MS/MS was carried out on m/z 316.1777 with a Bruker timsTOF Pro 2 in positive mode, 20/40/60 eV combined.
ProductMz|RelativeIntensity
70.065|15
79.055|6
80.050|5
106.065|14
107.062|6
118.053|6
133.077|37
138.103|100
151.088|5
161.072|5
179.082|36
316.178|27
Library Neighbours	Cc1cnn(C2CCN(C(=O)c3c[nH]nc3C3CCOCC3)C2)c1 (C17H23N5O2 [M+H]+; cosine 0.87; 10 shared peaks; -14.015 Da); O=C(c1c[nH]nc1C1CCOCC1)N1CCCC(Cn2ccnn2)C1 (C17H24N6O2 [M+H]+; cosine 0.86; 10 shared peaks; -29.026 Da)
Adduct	[M+H]+
Formula	C16H21N5O2
Precursor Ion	C16H22N5O2+
Fragments	179.082 C9H11N2O2+, 151.088 C8H11N2O+, 138.103 C7H12N3+, 133.077 C8H9N2+, 118.053 C7H6N2+, 107.062 C6H7N2+, 106.065 C7H8N+, 70.065 C4H8N+
Name	3-(oxan-4-yl)-4-[3-(1H-pyrazol-1-yl)pyrrolidine-1-carbonyl]-1H-pyrazole
Smiles	O=C(c1c[nH]nc1C1CCOCC1)N1CCC(n2cccn2)C1
